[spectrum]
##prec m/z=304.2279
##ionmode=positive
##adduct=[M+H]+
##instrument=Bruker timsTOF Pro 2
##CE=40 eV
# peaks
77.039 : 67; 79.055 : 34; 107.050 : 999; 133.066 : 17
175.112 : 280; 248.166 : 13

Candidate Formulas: C16H30FNO3 (-1.1 ppm), C19H29NO2 (+2.6 ppm), C14H30ClN5 (+5.4 ppm), C12H26FN7O (+7.7 ppm), C14H27F2N5 (-9.3 ppm); 7 CHNOPSFCl formulas within 10 ppm
Formula: C19H29NO2
Fragments: 175.112 C12H15O+; 107.050 C7H7O+; 79.055 C6H7+; 77.039 C6H5+
Smiles: CC1(C)CC(NCc2cccc(OC3CCCC3)c2)CCO1
